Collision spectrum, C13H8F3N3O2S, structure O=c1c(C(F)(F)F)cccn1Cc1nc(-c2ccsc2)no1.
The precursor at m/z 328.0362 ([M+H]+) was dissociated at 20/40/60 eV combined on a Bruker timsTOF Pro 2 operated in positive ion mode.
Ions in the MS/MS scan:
#Peak m/z, Abund, label
79.0413, 3, C5H5N+
101.0195, 7, 
126.0152, 5, C6H2F2N+
128.0309, 14, C6H4F2N+
146.0218, 47, C6H3F3N+
148.0373, 100, C6H5F3N+
176.0322, 71, C7H5F3NO+
204.0272, 90, 
